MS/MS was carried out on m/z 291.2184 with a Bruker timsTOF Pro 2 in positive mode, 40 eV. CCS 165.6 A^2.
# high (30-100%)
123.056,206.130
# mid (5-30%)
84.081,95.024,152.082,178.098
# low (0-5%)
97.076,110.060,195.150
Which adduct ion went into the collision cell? [M+H]+
Based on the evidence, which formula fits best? C16H26N4O
Proposed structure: C1CCN(C(=O)c2nccn2CC)CC1N1CCCCC1
Proper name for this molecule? 1'-(1-ethyl-1H-imidazole-2-carbonyl)-1,3'-bipiperidine
